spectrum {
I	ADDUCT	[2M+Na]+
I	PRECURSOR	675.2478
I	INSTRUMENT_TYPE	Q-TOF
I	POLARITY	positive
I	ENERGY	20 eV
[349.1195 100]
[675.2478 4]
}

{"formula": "C15H22N2O4S"}
